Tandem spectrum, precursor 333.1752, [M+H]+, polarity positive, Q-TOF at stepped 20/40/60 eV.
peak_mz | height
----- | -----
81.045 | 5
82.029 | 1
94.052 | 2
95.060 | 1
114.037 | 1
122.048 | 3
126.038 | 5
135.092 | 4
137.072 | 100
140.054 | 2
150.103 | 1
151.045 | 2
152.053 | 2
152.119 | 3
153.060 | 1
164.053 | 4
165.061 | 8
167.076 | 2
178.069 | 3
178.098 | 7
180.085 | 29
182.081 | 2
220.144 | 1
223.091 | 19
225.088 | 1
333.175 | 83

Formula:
C17H24N4OS
Suggested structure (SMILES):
CCc1cc(C(=O)N2CCCC(c3nc(C)c(C)s3)C2)n(C)n1
